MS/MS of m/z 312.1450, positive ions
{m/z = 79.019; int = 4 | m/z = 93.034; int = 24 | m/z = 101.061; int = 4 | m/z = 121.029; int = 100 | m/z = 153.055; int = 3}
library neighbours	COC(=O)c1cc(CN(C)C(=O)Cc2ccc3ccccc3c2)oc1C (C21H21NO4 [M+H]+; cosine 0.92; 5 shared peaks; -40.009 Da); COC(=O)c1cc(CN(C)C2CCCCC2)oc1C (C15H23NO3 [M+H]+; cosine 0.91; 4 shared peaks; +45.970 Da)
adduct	[M+H]+
candidate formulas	C8H18F5N5O2 (-1.1 ppm), C15H21NO6 (+2.7 ppm), C14H16F3N5 (+6.2 ppm), C15H22ClN3O2 (-7.5 ppm); 25 CHNOPSFCl formulas within 10 ppm
formula	C15H21NO6
precursor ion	C15H22NO6+
fragments	153.055 C8H9O3+, 121.029 C7H5O2+, 101.061 C5H9O2+, 93.034 C6H5O+, 79.019 C5H3O+
rdbe	6
smiles	COC(=O)c1cc(CN(C)C(=O)C2(CO)CCCO2)oc1C
instrument	Bruker timsTOF Pro 2
collision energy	60 eV
ccs	174.2
